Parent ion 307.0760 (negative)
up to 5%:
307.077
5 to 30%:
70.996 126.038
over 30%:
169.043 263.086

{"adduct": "[M-H]-", "neutral_mass": "308.0831", "formula": "C14H16N2O4S", "smiles": "CCc1nc(C)c(C(=O)NCc2cc(C)c(C(=O)O)o2)s1", "instrument": "Bruker timsTOF Pro 2", "collision_energy": "stepped 20/40/60 eV", "ccs": "182.8"}
